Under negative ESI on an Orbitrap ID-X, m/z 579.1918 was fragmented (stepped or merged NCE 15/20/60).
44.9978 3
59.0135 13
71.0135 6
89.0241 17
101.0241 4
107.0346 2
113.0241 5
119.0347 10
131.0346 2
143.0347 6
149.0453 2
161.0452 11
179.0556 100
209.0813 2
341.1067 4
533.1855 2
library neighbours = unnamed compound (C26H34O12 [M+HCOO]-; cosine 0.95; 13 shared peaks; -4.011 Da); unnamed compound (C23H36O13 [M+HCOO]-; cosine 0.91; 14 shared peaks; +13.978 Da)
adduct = [M+HCOO]-
neutral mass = 534.1949
formula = C23H34O14
diagnostic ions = 113.0241 = hexuronic-acid or hexose ring fragment; 59.0135 = acetate or sugar cross-ring ion
class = Organic oxygen compounds > Organooxygen compounds > Carbohydrates and carbohydrate conjugates
smiles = COc1cc(C=CCOC2OC(CO)C(O)C(O)C2O)cc(OC)c1OC1OC(CO)C(O)C(O)C1O
name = Isosyringinoside
